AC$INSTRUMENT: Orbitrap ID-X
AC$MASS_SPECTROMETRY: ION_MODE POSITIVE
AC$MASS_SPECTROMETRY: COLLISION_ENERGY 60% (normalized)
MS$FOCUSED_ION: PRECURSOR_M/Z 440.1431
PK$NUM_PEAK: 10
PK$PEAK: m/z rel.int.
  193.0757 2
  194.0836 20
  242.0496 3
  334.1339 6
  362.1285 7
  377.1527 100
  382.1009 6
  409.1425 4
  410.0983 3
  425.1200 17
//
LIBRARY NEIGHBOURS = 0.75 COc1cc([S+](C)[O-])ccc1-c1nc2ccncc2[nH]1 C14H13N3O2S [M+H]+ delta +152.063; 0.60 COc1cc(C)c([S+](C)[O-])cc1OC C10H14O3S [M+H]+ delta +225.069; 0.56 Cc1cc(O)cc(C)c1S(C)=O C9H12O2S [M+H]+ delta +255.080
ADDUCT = [M+H]+
NEUTRAL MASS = 439.1354
CANDIDATE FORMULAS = C26H21N3O2S (+0.9 ppm), C18H25F3NO6P (-3.0 ppm), C16H27FN3O6PS (+3.6 ppm); 121 CHNOPSFCl formulas within 5 ppm
FORMULA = C26H21N3O2S
FRAGMENTS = 425.1200 C25H19N3O2S+; 377.1527 C25H19N3O+; 194.0836 C13H10N2+
SMILES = c1cc2cc(OC)ccc2cc1-c1nc(-c2ccc([S+](C)[O-])cc2)[nH]c1-c1ccncc1
